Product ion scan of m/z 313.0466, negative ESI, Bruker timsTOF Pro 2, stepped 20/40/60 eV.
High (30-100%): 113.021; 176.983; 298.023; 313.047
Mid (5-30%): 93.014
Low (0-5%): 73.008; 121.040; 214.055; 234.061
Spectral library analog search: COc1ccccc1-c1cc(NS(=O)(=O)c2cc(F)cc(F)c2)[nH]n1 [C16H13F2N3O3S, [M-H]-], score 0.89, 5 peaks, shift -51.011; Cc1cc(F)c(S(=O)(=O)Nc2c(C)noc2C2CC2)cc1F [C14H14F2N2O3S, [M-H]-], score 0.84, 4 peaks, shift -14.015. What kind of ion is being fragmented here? [M-H]-. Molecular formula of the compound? C13H12F2N2O3S. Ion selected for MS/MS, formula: C13H11F2N2O3S-. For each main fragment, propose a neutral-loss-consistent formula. 298.023 C12H8F2N2O3S-; 176.983 C6H3F2O2S-; 113.021 C6H3F2-; 93.014 C6H2F-. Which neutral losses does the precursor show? CH3 (a methyl radical) to 298.023. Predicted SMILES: COc1ccc(NS(=O)(=O)c2cccc(F)c2F)c(C)n1.
